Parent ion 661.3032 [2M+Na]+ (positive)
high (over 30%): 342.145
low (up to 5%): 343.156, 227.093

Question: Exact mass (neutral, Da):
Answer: 319.1566
Question: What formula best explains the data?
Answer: C13H25N3O4S
Question: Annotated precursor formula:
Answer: C26H50N6NaO8S2+
Question: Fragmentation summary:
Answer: 342.145 C13H25N3NaO4S+
Question: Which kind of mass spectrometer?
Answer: Bruker timsTOF Pro 2
Question: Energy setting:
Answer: 40 eV
Question: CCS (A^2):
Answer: 240.3
